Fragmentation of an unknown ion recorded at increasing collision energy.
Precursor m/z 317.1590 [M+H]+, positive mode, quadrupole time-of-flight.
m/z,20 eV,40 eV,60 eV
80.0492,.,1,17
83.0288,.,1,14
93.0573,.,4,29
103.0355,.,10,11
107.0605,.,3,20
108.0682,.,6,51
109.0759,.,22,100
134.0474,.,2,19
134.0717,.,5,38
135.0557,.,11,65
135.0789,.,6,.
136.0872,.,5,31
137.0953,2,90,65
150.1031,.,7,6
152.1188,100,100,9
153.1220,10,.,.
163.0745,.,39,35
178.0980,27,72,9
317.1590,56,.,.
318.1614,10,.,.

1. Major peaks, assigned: 178.0980 C9H12N3O+, 136.0872 C7H10N3+, 135.0557 C7H7N2O+, 134.0717 C7H8N3+, 134.0474 C7H6N2O+, 109.0759 C6H9N2+, 108.0682 C6H8N2+, 107.0605 C6H7N2+
2. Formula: C14H19F3N4O
3. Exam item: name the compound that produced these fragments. 1-[2-(dimethylamino)-6-methylpyridin-3-yl]-3-[1-(trifluoromethyl)cyclobutyl]urea
4. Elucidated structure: Cc1ccc(NC(=O)NC2(C(F)(F)F)CCC2)c(N(C)C)n1
